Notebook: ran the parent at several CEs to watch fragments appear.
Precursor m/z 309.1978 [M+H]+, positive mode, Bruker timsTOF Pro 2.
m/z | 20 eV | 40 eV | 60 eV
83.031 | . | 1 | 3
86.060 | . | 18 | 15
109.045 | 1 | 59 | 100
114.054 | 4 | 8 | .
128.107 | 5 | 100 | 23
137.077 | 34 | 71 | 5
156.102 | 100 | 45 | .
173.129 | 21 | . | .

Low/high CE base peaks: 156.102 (C8H14NO2+) / 109.045 (C7H6F+).
What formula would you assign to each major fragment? 173.129 C8H17N2O2+, 156.102 C8H14NO2+, 137.077 C9H10F+, 128.107 C7H14NO+, 109.045 C7H6F+, 86.060 C4H8NO+. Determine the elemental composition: C17H25FN2O2. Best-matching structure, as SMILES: CCCNC(=O)CCCC(=O)NC(C)(C)c1ccc(F)cc1.
